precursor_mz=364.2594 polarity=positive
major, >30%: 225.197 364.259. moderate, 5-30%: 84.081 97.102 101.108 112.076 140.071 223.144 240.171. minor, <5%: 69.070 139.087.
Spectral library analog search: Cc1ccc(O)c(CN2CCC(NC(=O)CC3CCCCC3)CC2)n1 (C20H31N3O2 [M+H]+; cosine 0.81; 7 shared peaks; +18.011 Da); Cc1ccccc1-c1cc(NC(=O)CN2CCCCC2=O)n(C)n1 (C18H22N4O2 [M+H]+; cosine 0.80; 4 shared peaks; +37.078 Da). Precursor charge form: [M+H]+. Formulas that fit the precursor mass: C20H33N3O3 (-0.2 ppm), C18H38NO4P (-4.7 ppm), C19H38ClNO3 (-5.2 ppm), C18H30FN7 (-7.0 ppm), C20H33F4N (-7.7 ppm); 17 CHNOPSFCl formulas within 10 ppm. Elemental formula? C20H33N3O3. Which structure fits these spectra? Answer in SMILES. CC1CN(C(=O)C2CCNC(=O)CC2)CC1NC(=O)CC1CCCCC1. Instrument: Bruker timsTOF Pro 2. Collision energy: stepped 20/40/60 eV. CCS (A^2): 188.4.
